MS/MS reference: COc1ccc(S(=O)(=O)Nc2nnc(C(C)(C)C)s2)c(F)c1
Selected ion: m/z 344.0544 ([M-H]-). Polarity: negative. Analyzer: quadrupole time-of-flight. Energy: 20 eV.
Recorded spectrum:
mz:294.038 | height:100 | label:C12H12N3O2S2-
mz:310.032 | height:91 | label:C12H12N3O3S2-
mz:324.048 | height:75 | label:C13H14N3O3S2-
mz:344.054 | height:52 | label:C13H15FN3O3S2-
mz:210.964 | height:47
mz:229.008 | height:17
mz:212.980 | height:9
Ion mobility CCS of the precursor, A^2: 179.5
